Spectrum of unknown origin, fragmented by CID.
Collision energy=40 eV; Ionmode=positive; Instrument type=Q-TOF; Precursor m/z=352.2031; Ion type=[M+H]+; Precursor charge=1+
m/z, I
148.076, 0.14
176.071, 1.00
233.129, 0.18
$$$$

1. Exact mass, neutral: 351.1947
2. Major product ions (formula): 233.129 C13H17N2O2+; 176.071 C10H10NO2+; 148.076 C9H10NO+
3. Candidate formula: C21H25N3O2
4. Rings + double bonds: 11
5. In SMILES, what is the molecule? CCC(=O)Nc1cccc(C(=O)NCC(C)N2CCc3ccccc32)c1
6. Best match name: N-[2-(2,3-dihydro-1H-indol-1-yl)propyl]-3-propanamidobenzamide
